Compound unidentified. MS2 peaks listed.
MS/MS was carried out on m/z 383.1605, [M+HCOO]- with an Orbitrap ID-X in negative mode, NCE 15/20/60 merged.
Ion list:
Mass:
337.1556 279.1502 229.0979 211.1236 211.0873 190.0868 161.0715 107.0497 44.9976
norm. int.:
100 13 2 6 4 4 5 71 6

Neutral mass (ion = [M+HCOO]-): 383.1605 - 44.9982 = 338.1623 Da.
Within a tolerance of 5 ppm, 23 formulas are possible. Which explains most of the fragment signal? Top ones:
C10H20F2N8O3 -1.0 ppm, 93%
C20H22N2O3 -2.2 ppm, 97%
C11H24FN6O3P -2.5 ppm, 93%
best_formula=C20H22N2O3 ppm_error=-2.2 rdbe=11
Fragment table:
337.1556 C20H21N2O3-, loss of formic acid from the adduct (CH2O2)
279.1502 C18H19N2O-, loss of C3H4O4
211.1236 C14H15N2-, loss of C7H8O5
211.0873 C13H11N2O-, loss of C8H12O4
161.0715 C9H9N2O-, loss of C12H14O4
107.0497 C7H7O-, loss of C14H16N2O4
Structural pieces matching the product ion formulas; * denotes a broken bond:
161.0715 *CC(=O)Nc1ccc(C)c(N*)c1
107.0497 *Oc1ccccc1C
Everything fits N-(2-methyl-5-{[(2-methylphenoxy)acetyl]amino}phenyl)cyclopropanecarboxamide, C20H22N2O3, SMILES Cc1ccc(NC(=O)COc2ccccc2C)cc1NC(=O)C1CC1.
